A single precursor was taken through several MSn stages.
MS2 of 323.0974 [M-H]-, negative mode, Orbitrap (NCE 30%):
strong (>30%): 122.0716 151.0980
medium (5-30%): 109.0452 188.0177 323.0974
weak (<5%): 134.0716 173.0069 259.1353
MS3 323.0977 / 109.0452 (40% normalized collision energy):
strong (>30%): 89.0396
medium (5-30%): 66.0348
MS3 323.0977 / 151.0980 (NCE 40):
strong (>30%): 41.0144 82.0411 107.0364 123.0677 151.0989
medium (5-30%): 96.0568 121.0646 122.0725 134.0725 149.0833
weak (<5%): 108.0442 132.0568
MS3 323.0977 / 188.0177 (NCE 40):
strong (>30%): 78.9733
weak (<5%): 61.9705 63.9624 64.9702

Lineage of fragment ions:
C14H16FN4O2S-, minus C7H10N4O2S gives C7H6F-
C14H16FN4O2S-, minus C7H5FO2S gives C7H11N4-
{"formula": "C14H17FN4O2S", "smiles": "Cc1nc(C2CCCN2S(=O)(=O)Cc2cccc(F)c2)n[nH]1", "name": "3-{1-[(3-FLUOROPHENYL)METHANESULFONYL]PYRROLIDIN-2-YL}-5-METHYL-4H-1,2,4-TRIAZOLE"}
